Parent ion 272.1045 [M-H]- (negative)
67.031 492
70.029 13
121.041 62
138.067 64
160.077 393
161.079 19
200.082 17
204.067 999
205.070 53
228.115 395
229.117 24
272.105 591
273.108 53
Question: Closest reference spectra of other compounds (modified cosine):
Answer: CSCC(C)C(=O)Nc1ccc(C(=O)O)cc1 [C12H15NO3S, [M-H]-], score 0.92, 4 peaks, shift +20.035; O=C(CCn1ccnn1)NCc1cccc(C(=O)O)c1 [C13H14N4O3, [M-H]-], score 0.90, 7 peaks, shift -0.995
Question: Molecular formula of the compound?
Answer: C14H15N3O3
Question: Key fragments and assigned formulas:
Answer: 228.115 C13H14N3O-, 204.067 C11H10NO3-, 67.031 C3H3N2-
Question: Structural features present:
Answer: carboxylic acid, amide, benzene ring, pyrazole
Question: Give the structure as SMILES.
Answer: C(NC(=O)CCn1cccn1)c1cccc(C(=O)O)c1
Question: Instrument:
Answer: Bruker timsTOF Pro 2
Question: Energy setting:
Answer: stepped 20/40/60 eV
Question: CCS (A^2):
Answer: 163.5
